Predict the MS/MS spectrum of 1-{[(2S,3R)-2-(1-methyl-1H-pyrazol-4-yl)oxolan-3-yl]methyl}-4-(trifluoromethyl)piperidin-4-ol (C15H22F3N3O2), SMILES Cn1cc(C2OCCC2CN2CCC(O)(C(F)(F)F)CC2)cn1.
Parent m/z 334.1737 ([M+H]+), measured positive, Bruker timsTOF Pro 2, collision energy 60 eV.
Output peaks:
184.0853 5
182.0792 100 C7H11F3NO+
164.0674 7 C7H9F3N+
152.0699 16
133.0473 5 C6H7F2O+
132.0638 40 C6H8F2N+
115.0373 8 C3H6F3O+
115.0341 4 C6H5F2+
113.0587 4
112.0555 5
109.0810 3 C5H11F2+
103.0372 9 C5H5F2+
95.0285 6
71.0717 4 C4H9N+
70.0653 4 C4H8N+
